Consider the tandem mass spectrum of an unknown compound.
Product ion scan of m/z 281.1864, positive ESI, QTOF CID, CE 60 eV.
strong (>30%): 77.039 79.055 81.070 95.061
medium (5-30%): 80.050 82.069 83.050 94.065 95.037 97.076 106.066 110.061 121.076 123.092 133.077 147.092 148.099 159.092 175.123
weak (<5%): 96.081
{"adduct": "[M+H]+", "formula": "C15H24N2O3", "name": "3-[1-(2-methoxyethyl)cyclobutyl]-5-(oxepan-4-yl)-1,2,4-oxadiazole", "smiles": "COCCC1(c2noc(C3CCCOCC3)n2)CCC1"}
